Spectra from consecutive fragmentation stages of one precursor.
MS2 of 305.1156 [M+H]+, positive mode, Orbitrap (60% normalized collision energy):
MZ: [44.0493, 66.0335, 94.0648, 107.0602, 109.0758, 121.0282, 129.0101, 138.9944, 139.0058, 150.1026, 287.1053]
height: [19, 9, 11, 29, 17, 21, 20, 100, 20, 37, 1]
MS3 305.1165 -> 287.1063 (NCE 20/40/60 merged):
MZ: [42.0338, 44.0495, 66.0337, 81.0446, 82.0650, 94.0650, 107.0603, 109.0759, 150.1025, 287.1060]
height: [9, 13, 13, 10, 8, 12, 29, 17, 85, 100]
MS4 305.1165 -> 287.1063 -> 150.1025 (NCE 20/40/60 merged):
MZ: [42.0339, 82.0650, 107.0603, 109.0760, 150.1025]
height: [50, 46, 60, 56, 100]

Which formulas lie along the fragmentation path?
C15H18ClN4O+ -(H2O)-> C15H16ClN4+ -(C7H4ClN)-> C8H12N3+
1. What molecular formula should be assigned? C15H17ClN4O
2. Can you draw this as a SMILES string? Cc1cc(N(C)C)nc(CNC(=O)c2cccc(Cl)c2)n1
